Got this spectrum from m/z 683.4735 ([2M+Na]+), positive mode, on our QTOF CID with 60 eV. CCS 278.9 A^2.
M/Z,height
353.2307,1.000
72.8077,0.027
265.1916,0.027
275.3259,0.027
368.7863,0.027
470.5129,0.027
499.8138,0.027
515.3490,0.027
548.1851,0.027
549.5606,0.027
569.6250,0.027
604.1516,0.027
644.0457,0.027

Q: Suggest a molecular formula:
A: C19H30N4O
Q: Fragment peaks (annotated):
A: 353.2307 C19H30N4NaO+
